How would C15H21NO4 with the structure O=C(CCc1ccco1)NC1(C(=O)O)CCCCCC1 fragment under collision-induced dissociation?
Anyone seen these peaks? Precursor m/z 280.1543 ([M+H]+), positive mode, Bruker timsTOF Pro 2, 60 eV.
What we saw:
-----
- 65.039 / 3
- 67.054 / 20
- 69.069 / 3
- 79.054 / 6
- 81.033 / 87
- 81.070 / 3
- 91.053 / 4
- 93.070 / 10
- 95.086 / 60
- 112.112 / 100
-----
Collision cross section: 159.9
